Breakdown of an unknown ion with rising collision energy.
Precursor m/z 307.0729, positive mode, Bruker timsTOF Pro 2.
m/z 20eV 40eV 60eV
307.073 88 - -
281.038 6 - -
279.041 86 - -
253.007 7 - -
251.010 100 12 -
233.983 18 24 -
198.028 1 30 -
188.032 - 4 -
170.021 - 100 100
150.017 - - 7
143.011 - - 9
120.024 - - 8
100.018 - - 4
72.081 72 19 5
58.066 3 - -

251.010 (C8H6F3N2O2S+) dominates at low energy and 170.021 (C8H3F3N+) at high energy.
What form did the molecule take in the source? [M+H]+
What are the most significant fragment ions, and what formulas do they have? 279.041 C10H10F3N2O2S+; 251.010 C8H6F3N2O2S+; 233.983 C8H3F3NO2S+; 170.021 C8H3F3N+; 72.081 C4H10N+
What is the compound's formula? C12H13F3N2O2S
Structure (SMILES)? CCN(CC)S(=O)(=O)c1ccc(C(F)(F)F)cc1C#N
